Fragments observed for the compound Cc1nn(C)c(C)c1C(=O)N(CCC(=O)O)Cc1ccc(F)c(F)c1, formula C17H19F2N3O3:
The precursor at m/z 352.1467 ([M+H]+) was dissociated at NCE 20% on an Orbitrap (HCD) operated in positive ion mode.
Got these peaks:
strong (>30%): 137.070 352.146 127.035 111.091
medium (5-30%): 237.120
